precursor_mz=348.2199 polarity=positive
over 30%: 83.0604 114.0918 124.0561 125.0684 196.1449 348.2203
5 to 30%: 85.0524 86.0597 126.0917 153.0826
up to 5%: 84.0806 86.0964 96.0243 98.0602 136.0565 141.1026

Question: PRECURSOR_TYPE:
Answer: [M+H]+
Question: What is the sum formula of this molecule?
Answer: C18H26FN5O
Question: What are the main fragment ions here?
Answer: 196.1449 C10H18N3O+; 153.0826 C8H10FN2+; 124.0561 C7H7FN+; 114.0918 C6H12NO+; 83.0604 C4H7N2+
Question: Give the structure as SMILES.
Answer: CCN1CCOC(CNC(C)c2cncc(F)c2)C1c1cncn1C
Question: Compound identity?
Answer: {[(2S,3S)-4-ethyl-3-(1-methyl-1H-imidazol-5-yl)morpholin-2-yl]methyl}[1-(5-fluoropyridin-3-yl)ethyl]amine
Question: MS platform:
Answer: Bruker timsTOF Pro 2
Question: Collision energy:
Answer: 20/40/60 eV combined
Question: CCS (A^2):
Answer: 178.2
